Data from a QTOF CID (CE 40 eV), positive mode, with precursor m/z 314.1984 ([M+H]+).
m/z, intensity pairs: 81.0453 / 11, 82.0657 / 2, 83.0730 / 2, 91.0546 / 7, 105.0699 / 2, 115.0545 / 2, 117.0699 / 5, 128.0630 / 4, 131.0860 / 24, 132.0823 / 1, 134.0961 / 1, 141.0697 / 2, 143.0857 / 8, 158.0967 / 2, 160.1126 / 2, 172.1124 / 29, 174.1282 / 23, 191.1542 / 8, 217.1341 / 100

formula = C17H23N5O
smiles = CN1CC(CNC(=O)NCc2cc[nH]n2)C(c2ccccc2)C1
